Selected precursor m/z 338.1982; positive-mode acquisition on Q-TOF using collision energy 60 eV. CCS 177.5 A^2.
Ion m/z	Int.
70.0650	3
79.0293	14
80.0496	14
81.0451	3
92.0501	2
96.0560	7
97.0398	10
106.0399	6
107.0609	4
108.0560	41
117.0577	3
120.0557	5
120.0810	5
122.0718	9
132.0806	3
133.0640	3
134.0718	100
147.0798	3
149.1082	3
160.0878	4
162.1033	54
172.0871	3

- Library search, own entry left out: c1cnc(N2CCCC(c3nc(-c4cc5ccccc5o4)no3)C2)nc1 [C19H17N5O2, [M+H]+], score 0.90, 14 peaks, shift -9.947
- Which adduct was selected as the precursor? [M+H]+
- Candidate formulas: C19H23N5O (+2.0 ppm), C15H31NO5S (-4.1 ppm), C16H27N5OS (-8.0 ppm); 23 CHNOPSFCl formulas within 10 ppm
- Proposed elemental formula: C19H23N5O
- Formula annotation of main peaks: 162.1033 C9H12N3+, 134.0718 C7H8N3+, 108.0560 C5H6N3+, 80.0496 C5H6N+, 79.0293 C4H3N2+
- Output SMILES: O=C(C1CCCN(c2ncccn2)C1)N1CCCC1c1ccccn1
